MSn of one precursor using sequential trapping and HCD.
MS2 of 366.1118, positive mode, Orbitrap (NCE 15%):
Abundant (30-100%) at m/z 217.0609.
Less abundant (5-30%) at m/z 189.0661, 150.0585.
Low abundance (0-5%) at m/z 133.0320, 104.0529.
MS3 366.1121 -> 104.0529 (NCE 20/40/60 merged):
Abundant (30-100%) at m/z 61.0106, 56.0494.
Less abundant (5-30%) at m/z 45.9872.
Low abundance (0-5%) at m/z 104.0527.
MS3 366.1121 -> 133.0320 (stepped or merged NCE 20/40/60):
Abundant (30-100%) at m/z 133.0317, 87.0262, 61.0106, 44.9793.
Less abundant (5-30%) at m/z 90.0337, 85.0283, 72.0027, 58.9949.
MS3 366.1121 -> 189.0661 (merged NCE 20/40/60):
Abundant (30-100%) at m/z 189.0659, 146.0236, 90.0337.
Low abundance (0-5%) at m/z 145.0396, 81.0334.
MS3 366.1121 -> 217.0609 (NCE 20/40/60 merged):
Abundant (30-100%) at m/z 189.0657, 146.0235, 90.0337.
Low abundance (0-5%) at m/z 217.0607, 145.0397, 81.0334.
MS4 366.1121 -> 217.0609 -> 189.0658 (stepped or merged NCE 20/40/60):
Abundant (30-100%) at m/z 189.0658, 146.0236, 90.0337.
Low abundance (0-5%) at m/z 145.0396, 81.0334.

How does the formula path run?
C16H20N3O5S+ -(C12H10N2O5)-> C4H10NS+
C16H20N3O5S+ -(C11H11N3O3)-> C5H9O2S+
C16H20N3O5S+ -(C6H11NO3S)-> C10H9N2O2+
C16H20N3O5S+ -(C5H11NO2S)-> C11H9N2O3+ -(CO)-> C10H9N2O2+
- Fragmented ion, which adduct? [M+H]+
- Which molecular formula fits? C16H19N3O5S
- Compound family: Organic acids and derivatives > Carboxylic acids and derivatives
- Record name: EiM07-17664
- SMILES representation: CSCCC(NC(=O)C(C)n1c(=O)[nH]c2ccccc2c1=O)C(=O)O
